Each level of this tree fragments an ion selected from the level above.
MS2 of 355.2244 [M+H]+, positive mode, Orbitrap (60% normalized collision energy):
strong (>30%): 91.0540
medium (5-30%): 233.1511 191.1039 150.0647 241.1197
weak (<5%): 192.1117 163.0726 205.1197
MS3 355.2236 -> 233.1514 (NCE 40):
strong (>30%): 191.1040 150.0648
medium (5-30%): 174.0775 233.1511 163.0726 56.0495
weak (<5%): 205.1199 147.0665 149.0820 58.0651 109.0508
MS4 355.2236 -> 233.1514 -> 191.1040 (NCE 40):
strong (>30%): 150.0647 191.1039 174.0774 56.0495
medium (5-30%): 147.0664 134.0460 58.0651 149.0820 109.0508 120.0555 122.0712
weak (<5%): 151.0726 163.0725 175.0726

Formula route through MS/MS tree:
C19H27N6O+ -(C8H10O)-> C11H17N6+ -(C3H6)-> C8H11N6+
Q: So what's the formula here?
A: C19H26N6O
Q: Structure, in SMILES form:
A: CCC(CO)Nc1nc(NCc2ccccc2)c2ncn(C(C)C)c2n1
Q: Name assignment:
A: roscovitine
Q: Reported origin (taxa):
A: Ophioparma ventosa
